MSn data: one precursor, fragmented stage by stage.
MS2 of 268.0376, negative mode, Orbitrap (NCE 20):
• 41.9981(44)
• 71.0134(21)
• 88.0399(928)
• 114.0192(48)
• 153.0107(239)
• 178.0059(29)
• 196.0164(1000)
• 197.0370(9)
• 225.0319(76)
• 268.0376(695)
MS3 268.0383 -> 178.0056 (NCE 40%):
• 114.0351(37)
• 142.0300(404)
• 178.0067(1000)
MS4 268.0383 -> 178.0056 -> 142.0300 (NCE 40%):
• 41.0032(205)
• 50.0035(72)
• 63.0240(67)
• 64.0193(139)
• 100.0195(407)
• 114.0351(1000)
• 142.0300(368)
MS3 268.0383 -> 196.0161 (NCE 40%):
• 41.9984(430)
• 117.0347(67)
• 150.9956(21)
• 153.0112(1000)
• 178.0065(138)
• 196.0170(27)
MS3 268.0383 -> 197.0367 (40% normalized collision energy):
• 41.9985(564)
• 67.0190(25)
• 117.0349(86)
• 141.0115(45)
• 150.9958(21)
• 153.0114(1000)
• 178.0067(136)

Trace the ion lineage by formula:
C12H11ClNO4- -(C3H6O3)-> C9H5ClNO- -(ClH)-> C9H4NO-
C12H11ClNO4- -(C3H4O2)-> C9H7ClNO2-
Question: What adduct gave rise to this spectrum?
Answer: [M-H]-
Question: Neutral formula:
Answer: C12H12ClNO4
Question: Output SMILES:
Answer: O=C(O)CCNC(=O)C1Cc2cc(Cl)ccc2O1
